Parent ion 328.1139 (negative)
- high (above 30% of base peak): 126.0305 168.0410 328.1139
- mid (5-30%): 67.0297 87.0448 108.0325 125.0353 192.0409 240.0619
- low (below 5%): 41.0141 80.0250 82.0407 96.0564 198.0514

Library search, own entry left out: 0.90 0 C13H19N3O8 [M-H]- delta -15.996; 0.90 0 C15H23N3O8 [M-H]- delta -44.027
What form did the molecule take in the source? [M-H]-
Candidate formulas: C25H15N (+2.2 ppm), C13H19N3O7 (-3.4 ppm), C11H18F3N3O5 (+4.0 ppm); 26 CHNOPSFCl formulas within 5 ppm
Elemental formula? C13H19N3O7
Which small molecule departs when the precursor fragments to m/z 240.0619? C4H8O2
What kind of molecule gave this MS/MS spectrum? Pyrimidine nucleosides
SMILES: CC(C)C(=O)OCC1OC(n2ccc(NO)nc2=O)C(O)C1O
Instrument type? Orbitrap ID-X
CE: NCE 20
